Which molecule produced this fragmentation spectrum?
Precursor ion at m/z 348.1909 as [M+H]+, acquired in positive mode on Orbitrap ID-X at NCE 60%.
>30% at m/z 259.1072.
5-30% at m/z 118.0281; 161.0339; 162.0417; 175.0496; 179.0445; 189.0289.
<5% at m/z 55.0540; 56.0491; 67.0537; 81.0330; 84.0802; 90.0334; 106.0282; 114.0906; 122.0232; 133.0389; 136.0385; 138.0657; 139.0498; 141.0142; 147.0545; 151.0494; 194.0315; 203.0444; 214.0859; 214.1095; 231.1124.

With [M+H]+ as the ion type, we get M = 348.1909 - 1.0073 = 347.1836.
Within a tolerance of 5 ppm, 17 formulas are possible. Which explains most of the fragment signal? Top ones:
C13H26ClN7O2 -0.1 ppm, 72%
C11H22FN9O3 +1.9 ppm, 71%
C16H27F2N3OS -1.9 ppm, 71%
C18H25N3O4 -2.5 ppm, 99%
C11H25N9O2S -4.5 ppm, 72%
C18H25N3O4 is favoured by the fragmentation data (-2.5 ppm; RDBE 8).
Major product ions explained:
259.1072 C14H15N2O3+, loss of C4H11NO
231.1124 C13H15N2O2+, loss of C5H11NO2
189.0289 C9H5N2O3+, loss of C9H21NO
175.0496 C9H7N2O2+, loss of C9H19NO2
162.0417 C8H6N2O2+, loss of C10H20NO2
161.0339 C8H5N2O2+, loss of C10H21NO2
Likely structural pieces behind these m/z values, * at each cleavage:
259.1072 *C(=O)c1ccc2c(=O)n(CCCCC)c(=O)[nH]c2c1
231.1124 *c1ccc2c(=O)n(CCCCC)c(=O)[nH]c2c1
189.0289 *C(=O)c1ccc2c(=O)n(*)c(=O)[nH]c2c1
175.0496 *Cn1c(=O)[nH]c2cc(*)ccc2c1=O
Candidate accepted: CCCCCn1c(=O)[nH]c2cc(C(=O)NCCCOC)ccc2c1=O, C18H25N3O4.
